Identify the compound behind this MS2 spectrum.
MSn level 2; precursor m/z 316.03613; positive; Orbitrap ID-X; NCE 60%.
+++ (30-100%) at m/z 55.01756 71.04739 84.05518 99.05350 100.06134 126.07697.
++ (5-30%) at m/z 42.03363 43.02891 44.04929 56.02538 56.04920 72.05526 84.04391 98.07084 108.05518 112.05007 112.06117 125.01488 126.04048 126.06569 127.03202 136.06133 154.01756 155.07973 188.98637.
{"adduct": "[M+H]+", "fragments": "126.07697 C4H8N5+, 100.06134 C2H6N5+, 99.05350 C2H5N5+", "diagnostic_ions": "125.01488 = chlorobenzyl", "formula": "C11H11Cl2N5O2", "smiles": "CC(Oc1ccc(Cl)cc1Cl)C(=O)Nc1nnn(C)n1"}
